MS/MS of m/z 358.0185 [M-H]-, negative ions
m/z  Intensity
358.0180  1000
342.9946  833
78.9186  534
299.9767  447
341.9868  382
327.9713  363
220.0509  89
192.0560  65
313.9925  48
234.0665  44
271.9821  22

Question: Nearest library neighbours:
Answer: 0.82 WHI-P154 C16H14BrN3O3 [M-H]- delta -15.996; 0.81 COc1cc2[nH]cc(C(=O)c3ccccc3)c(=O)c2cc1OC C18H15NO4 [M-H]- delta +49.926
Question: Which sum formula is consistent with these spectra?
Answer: C16H14BrN3O2
Question: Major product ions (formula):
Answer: 342.9946 C15H10BrN3O2-, 341.9868 C15H9BrN3O2-, 327.9713 C14H7BrN3O2-, 299.9767 C13H7BrN3O-, 78.9186 Br-
Question: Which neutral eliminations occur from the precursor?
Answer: CH3 (a methyl radical) to 342.9946
Question: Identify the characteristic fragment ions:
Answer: 78.9186 = bromide
Question: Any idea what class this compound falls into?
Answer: Benzodiazines
Question: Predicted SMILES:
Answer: COc1cc2ncnc(Nc3cccc(Br)c3)c2cc1OC
Question: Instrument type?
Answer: Orbitrap ID-X, MSn scans merged into one pseudo-MS2
Question: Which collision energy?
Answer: merged NCE 20/30/40/60
